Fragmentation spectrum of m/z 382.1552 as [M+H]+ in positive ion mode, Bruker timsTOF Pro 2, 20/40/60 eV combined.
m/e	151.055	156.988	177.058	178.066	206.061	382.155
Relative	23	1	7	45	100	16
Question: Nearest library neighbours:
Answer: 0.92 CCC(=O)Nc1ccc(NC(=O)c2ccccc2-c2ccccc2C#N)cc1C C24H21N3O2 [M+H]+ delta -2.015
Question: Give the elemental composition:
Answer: C24H19N3O2
Question: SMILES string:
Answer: N#Cc1ccccc1-c1ccccc1C(=O)Nc1ccc(N2CCCC2=O)cc1
